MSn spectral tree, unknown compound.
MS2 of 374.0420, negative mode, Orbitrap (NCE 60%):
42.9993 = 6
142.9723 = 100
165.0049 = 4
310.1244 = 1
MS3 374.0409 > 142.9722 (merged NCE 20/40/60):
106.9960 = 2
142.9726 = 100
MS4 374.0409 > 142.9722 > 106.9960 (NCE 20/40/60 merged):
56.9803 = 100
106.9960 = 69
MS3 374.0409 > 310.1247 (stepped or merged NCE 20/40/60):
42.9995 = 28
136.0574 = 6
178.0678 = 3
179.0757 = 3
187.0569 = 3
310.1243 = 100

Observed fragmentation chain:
C19H14ClFNO2S- -(C13H10FNO2)-> C6H4ClS- -(ClH)-> C6H3S-
Name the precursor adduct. [M-H]-. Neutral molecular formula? C19H15ClFNO2S. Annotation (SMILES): O=C(O)CC1CCn2c1c(Sc1ccc(Cl)cc1)c1ccc(F)cc12.
